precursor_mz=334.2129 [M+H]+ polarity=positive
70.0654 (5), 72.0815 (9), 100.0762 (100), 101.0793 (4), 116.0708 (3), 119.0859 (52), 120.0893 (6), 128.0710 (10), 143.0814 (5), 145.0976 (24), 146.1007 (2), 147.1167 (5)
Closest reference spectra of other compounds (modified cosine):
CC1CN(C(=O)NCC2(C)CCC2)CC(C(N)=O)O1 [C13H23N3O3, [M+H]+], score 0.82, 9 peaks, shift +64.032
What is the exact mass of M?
333.2052
State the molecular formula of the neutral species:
C18H27N3O3
Main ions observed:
145.0976 C6H13N2O2+, 119.0859 C9H11+, 100.0762 C5H10NO+
Detected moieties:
amide, urea, benzene ring, morpholine
Annotated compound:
(6R)-N4-[1-(3,5-dimethylphenyl)propan-2-yl]-6-methylmorpholine-2,4-dicarboxamide
Canonical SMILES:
Cc1cc(C)cc(CC(C)NC(=O)N2CC(C)OC(C(N)=O)C2)c1
MS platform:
Bruker timsTOF Pro 2
Energy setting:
40 eV
Collision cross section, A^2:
175.4
